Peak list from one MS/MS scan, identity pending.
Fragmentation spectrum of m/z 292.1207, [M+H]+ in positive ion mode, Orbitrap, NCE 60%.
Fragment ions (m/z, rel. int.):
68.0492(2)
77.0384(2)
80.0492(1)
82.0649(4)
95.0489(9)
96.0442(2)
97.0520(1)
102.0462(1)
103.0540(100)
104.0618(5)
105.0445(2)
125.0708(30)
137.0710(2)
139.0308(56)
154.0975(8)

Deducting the [M+H]+ adduct from the precursor gives 292.1207 - 1.0073 = 291.1134 Da.
Formula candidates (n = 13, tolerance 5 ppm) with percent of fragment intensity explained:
C14H18N3O2P -0.8 ppm, 100%
C15H18ClN3O -1.4 ppm, 100%
C10H15F2N5O3 -3.0 ppm, 100%
C8H15ClFN9 +3.9 ppm, 77%
C11H19FN3O3P -4.7 ppm, 100%
Tie-break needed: C15H18ClN3O = C14H18N3O2P on fragment coverage. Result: C15H18ClN3O (-1.4 ppm, RDBE 8).
Can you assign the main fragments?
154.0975 C7H12N3O+, loss of C8H7Cl
139.0308 C8H8Cl+, loss of C7H11N3O
125.0708 C6H9N2O+, loss of C9H10ClN
104.0618 C8H8+, loss of C7H11ClN3O
103.0540 C8H7+, loss of C7H12ClN3O
82.0649 C5H8N+, loss of C10H11ClN2O
Interpreted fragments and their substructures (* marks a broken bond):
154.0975 *N1CCc2c(n(C)[nH]c2=O)C1
139.0308 *C(C)c1ccc(Cl)cc1
104.0618 *c1ccc(C(*)C)cc1
103.0540 *c1ccc(C(*)C)cc1
Formula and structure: C15H18ClN3O; CC(c1ccc(Cl)cc1)N1CCc2c(n(C)[nH]c2=O)C1
WARNING: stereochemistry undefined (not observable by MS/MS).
